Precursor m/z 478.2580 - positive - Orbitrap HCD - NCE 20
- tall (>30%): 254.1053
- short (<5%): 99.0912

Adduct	[M+H]+
Neutral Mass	477.2507
Formula	C24H36ClN5O3
Fragments	254.1053 C12H17ClN3O+, 99.0912 C5H11N2+
Smiles	N1(CC(=O)Nc2ccccc2Cl)CCN(C(=O)NC2CCN(C(=O)C(CC)CC)CC2)CC1
